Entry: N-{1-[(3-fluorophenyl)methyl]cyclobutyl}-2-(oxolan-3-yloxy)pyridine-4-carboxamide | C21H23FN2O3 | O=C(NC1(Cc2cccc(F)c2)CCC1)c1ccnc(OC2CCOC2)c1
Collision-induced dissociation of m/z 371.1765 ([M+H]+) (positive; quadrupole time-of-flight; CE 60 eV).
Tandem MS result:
78.0345: 19
92.0499: 17
93.0470: 10
94.0291: 7
95.0368: 10
109.0455: 41
110.0596: 32
121.0400: 100
122.0240: 10
139.0506: 96
228.0828: 8
245.1093: 15
Collision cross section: 190.6
